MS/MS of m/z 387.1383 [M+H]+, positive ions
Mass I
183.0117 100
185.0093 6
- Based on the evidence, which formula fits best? C20H22N2O4S
- Inferred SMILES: CS(=O)(=O)c1ccccc1C(=O)N1CCCC(C(=O)Nc2ccccc2)C1
- Instrument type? Bruker timsTOF Pro 2
- Collision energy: 40 eV
- Collision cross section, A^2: 184.6
